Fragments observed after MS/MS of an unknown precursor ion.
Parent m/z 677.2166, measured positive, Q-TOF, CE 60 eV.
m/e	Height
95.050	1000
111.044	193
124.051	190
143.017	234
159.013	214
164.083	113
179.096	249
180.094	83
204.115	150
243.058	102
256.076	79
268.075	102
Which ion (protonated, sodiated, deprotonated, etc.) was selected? [2M+H]+. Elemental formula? C14H18N4O4S. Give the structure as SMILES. Cc1cc(S(=O)(=O)NC2CCN(c3ccn(C)n3)C2=O)c(C)o1.
